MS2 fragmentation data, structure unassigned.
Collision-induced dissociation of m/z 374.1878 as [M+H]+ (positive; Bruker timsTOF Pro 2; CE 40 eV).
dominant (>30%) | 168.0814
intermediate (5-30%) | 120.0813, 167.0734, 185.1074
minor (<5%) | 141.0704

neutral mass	373.1790
precursor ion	C23H24N3O2+
fragments	185.1074 C12H13N2+, 168.0814 C12H10N+, 167.0734 C12H9N+, 120.0813 C8H10N+
diagnostic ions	120.0813 = phenylalanine immonium
formula	C23H23N3O2
rdbe	14
groups	amide, benzene ring, pyridine
smiles	CC(=O)NC(Cc1ccccc1)C(=O)NC(c1ccccc1)c1cccnc1
